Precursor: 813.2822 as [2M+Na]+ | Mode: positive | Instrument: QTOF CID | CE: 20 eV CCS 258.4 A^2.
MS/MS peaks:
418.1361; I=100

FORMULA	C19H20F3N3O3
